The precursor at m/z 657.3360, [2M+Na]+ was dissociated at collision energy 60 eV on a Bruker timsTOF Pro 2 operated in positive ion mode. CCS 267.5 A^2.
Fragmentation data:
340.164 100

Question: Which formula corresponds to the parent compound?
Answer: C17H23N3O3
